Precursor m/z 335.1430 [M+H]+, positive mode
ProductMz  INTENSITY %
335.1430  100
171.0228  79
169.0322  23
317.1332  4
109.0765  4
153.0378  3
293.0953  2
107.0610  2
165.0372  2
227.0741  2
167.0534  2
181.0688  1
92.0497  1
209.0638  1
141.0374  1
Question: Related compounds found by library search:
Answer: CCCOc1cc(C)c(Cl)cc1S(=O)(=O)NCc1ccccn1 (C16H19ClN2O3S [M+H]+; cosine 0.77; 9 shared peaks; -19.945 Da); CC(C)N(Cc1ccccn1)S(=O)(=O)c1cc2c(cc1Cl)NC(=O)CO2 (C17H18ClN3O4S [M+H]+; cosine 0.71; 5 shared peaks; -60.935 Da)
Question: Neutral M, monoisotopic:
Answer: 334.1351
Question: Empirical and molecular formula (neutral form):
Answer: C17H22N2O3S
Question: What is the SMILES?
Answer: CCCOc1cc(C)c(C)cc1S(=O)(=O)NCc1ccccn1
Question: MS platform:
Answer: Bruker timsTOF Pro 2
Question: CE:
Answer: 20 eV
Question: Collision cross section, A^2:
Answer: 181.9
